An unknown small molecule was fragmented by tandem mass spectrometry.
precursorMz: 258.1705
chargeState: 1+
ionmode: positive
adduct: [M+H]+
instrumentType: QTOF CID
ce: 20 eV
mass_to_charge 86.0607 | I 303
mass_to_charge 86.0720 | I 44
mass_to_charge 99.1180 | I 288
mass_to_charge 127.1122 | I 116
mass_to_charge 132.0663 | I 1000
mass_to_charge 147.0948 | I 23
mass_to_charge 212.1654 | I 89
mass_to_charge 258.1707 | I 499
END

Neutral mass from [M+H]+: 258.1705 - 1.0073 = 257.1632 Da.
Mass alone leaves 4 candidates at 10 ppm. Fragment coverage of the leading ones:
C13H23NO4 +2.0 ppm, 96%
C14H19N5 -3.2 ppm, 18%
C11H20FN5O -7.6 ppm, 45%
Since C13H23NO4 explains more fragment intensity than any rival, it was chosen (+2.0 ppm, RDBE 3).
Peak-by-peak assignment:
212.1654 C12H22NO2+, loss of formic acid (or H2O + CO) (CH2O2)
132.0663 C5H10NO3+, loss of C8H14O
127.1122 C8H15O+, loss of C5H9NO3
99.1180 C7H15+, loss of C6H9NO4
86.0607 C4H8NO+, loss of C9H16O3
Q: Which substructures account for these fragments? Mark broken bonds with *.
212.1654 *C1CN(C(=O)C(CCC)CCC)CCO1
132.0663 *N1CCOC(C(=O)O)C1
127.1122 *C(=O)C(CCC)CCC
99.1180 *C(CCC)CCC
Thus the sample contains 4-(2-propylpentanoyl)morpholine-2-carboxylic acid (C13H23NO4), drawn as CCCC(CCC)C(=O)N1CCOC(C(=O)O)C1.
